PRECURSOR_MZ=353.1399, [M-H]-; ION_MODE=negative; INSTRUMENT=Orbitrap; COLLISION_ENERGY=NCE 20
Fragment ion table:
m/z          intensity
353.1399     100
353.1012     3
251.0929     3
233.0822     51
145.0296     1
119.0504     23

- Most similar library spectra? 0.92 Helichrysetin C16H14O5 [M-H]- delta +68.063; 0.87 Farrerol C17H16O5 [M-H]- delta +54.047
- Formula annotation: C21H22O5
- Peak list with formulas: 233.0822 C13H13O4-, 119.0504 C8H7O-
- Compound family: Flavans
- Substructures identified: ketone, phenol, methoxy, benzene ring, prenyl
- State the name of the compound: Isoxanthohumol(Sophora)
- Can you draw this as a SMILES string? COc1cc(O)c(CC=C(C)C)c2c1C(=O)CC(c1ccc(O)cc1)O2
